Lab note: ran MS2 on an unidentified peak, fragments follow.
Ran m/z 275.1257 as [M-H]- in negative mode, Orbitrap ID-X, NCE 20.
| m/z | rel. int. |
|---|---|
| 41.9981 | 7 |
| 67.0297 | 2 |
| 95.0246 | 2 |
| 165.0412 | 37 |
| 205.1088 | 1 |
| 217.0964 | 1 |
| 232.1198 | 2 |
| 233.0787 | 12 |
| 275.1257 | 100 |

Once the [M-H]- adduct is accounted for, M = 275.1257 + 1.0073 = 276.1330 Da.
Within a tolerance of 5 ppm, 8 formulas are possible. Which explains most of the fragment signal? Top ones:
C12H24N2OS2 -0.1 ppm, 100%
C12H16N6O2 -1.8 ppm, 100%
C14H19F3O2 -2.7 ppm, 18%
Equal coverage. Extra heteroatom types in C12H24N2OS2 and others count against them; C12H16N6O2 stands (-1.8 ppm, RDBE 8).
Explained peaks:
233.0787 C9H9N6O2-, loss of propene (C3H6)
165.0412 C6H5N4O2-, loss of C6H10N2
41.9981 CNO-, loss of C11H15N5O; cyanate
The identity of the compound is CC(C)n1nccc1C(=O)Nc1cnn(CC(N)=O)c1, formula C12H16N6O2.
